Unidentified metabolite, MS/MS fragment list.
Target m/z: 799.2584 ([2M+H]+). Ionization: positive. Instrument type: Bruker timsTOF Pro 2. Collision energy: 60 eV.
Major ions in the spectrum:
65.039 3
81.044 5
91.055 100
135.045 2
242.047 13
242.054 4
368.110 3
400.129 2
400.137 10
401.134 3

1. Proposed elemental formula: C20H21N3O4S
2. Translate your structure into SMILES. COC(=O)c1cccc(S(=O)(=O)N(C)Cc2cnn(Cc3ccccc3)c2)c1
